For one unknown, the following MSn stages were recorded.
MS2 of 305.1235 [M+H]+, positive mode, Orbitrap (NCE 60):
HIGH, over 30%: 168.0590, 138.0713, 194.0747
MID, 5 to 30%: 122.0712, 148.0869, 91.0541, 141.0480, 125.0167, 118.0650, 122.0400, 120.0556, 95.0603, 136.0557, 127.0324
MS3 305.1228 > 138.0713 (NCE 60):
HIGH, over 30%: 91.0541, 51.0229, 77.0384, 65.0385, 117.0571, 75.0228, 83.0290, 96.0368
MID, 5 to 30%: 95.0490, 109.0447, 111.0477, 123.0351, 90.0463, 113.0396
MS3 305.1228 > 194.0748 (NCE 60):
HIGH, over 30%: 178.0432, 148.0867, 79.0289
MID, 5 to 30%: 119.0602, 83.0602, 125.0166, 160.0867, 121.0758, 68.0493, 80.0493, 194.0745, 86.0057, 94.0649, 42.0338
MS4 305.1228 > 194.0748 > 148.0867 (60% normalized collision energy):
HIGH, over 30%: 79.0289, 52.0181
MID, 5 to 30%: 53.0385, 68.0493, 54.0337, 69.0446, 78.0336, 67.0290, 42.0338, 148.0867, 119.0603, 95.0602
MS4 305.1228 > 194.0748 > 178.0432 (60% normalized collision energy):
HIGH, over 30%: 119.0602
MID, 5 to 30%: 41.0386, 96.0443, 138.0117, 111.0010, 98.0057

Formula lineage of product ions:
C15H18FN4S+ -(C7H9N3S)-> C8H9FN+
C15H18FN4S+ -(C6H6FN)-> C9H12N3S+ -(CH2S)-> C8H10N3+
C15H18FN4S+ -(C6H6FN)-> C9H12N3S+ -(CH4)-> C8H8N3S+
Question: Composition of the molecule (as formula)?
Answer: C15H17FN4S
Question: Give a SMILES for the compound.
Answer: CSc1nccc(N2CCN(c3ccccc3F)CC2)n1
